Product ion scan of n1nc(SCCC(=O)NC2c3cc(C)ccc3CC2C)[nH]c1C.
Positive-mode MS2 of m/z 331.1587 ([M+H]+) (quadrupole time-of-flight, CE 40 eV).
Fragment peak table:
(105.0709, 120) "C8H9+" | (116.0288, 221) "C3H6N3S+" |
(117.0707, 46) "C9H9+" | (130.0787, 97) "C10H10+" |
(143.0863, 38) "C11H11+" | (145.1022, 1000) "C11H13+" |
(170.0390, 26) "C6H8N3OS+"
Collision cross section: 184.6
